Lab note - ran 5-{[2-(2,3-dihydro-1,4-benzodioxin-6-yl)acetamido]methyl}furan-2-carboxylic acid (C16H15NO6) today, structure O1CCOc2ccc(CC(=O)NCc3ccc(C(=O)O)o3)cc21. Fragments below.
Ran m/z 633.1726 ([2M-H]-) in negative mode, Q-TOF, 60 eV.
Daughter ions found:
96.0449 8 C5H6NO-
122.0364 3 C7H6O2-
123.0449 24 C7H7O2-
149.0607 98 C9H9O2-
246.0769 83 C13H12NO4-
272.0923 100 C15H14NO4-
